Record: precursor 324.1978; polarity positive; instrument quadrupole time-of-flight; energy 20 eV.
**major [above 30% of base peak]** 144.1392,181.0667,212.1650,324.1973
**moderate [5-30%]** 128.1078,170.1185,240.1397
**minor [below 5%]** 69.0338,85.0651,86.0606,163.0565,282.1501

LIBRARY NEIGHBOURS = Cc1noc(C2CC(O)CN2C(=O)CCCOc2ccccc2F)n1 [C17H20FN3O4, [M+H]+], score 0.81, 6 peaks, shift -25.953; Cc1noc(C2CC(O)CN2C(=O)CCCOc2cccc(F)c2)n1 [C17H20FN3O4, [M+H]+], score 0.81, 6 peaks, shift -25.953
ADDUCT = [M+H]+
FORMULA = C18H26FNO3
FRAGMENTS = 212.1650 C12H22NO2+; 181.0667 C10H10FO2+; 144.1392 C8H18NO+
SMILES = C1(N(C(=O)CCCOc2ccccc2F)C(C)C)CCOCC1
NAME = 4-(2-fluorophenoxy)-N-(oxan-4-yl)-N-(propan-2-yl)butanamide
